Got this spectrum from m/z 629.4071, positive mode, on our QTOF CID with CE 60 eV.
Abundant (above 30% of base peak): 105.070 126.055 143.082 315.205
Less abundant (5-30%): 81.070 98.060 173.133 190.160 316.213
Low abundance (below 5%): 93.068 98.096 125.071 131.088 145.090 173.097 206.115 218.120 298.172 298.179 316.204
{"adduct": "[2M+H]+", "formula": "C19H26N2O2", "precursor_ion": "C38H53N4O4+", "groups": "amide; lactam; benzene ring", "smiles": "Cc1cccc(C2(CNC(=O)C3CCNC(=O)C3)CCCC2)c1"}
